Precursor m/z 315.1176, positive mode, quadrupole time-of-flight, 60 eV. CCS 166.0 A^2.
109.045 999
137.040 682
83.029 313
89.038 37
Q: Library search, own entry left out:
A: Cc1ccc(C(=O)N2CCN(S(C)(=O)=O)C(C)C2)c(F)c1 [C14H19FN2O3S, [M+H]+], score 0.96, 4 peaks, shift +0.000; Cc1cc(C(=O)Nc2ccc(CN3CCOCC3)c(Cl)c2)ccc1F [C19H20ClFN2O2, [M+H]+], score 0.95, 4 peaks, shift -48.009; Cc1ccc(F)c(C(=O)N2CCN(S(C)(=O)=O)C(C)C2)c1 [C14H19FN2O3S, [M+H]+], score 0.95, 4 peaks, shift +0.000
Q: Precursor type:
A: [M+H]+
Q: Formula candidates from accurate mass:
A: C14H19FN2O3S (+0.9 ppm), C11H24Cl2N4S (+1.4 ppm), C13H21ClF2O4 (+2.2 ppm), C11H21Cl2FN4O (+8.5 ppm), C12H23ClO7 (-9.3 ppm); 52 CHNOPSFCl formulas within 10 ppm
Q: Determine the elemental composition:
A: C14H19FN2O3S
Q: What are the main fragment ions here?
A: 137.040 C8H6FO+, 109.045 C7H6F+, 89.038 C7H5+
Q: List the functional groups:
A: amide; sulfonamide; benzene ring; piperidine; aryl fluoride
Q: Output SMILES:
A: O=C(c1cc(C)ccc1F)N1CCCC(CS(N)(=O)=O)C1
